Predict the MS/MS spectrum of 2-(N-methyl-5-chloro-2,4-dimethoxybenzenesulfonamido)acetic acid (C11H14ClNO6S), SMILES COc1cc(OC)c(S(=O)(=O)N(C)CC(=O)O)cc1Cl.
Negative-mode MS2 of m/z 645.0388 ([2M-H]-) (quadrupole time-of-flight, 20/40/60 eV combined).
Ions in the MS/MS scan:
{322.016, 100}(C11H13ClNO6S-) {264.009, 2}(C9H11ClNO4S-) {234.984, 35}(C8H8ClO4S-) {171.022, 18}(C8H8ClO2-) {141.011, 3}(C7H6ClO-)
Collision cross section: 238.2
